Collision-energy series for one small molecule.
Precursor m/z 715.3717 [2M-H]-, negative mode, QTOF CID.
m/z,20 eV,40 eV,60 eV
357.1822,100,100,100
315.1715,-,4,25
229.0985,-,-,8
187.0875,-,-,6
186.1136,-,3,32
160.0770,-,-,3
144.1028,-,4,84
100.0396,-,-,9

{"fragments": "357.1822 C20H25N2O4-, 315.1715 C18H23N2O3-, 186.1136 C9H16NO3-, 144.1028 C7H14NO2-", "formula": "C20H26N2O4", "smiles": "CC(=O)N1C=Cc2ccccc2C1CC(=O)NCC(CC(C)C)C(=O)O"}
